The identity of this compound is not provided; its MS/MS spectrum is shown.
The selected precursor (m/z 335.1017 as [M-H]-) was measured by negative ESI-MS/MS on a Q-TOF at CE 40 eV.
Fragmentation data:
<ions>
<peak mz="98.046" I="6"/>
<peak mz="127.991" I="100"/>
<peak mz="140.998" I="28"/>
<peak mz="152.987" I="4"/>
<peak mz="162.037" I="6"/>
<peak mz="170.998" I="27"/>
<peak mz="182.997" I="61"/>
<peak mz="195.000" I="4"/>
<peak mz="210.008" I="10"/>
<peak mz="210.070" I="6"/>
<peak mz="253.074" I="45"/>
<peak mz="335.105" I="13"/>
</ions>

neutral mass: 336.1102
formula: C14H17ClN6O2
rdbe: 9
groups: amide, pyridine, aryl chloride
smiles: C1CCCCC1Oc1ncc(C(=O)NCc2nnn[nH]2)cc1Cl
